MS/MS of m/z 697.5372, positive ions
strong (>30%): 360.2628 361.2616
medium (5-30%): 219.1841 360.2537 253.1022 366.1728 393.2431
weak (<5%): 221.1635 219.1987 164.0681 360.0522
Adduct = [2M+Na]+
Formula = C19H35N3O2
Rdbe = 4
Groups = alcohol; tertiary amine; urea; piperidine
Smiles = CC1CCN(C2CCC(NC(=O)NCC3(CCO)CC3)CC2)CC1
Instrument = Bruker timsTOF Pro 2
Collision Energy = 60 eV
Ccs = 265.0
